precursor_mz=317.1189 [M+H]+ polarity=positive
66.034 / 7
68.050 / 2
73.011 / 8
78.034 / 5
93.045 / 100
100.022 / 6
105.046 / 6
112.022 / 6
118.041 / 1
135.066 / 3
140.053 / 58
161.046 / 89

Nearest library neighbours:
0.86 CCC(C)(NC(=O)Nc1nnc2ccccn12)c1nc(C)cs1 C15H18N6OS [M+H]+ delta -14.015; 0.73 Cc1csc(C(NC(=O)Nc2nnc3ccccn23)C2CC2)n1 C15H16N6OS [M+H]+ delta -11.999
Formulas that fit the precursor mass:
C15H18F2O5 (-1.9 ppm), C14H16N6OS (+3.1 ppm), C11H14F2N6O3 (+6.6 ppm); 59 CHNOPSFCl formulas within 10 ppm
Formula:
C14H16N6OS
Output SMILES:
Cc1csc(C(C)(C)NC(=O)Nc2nnc3ccccn23)n1
Compound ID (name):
3-[2-(4-methyl-1,3-thiazol-2-yl)propan-2-yl]-1-{[1,2,4]triazolo[4,3-a]pyridin-3-yl}urea
Instrument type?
Bruker timsTOF Pro 2
Collision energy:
60 eV
Collision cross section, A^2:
175.6
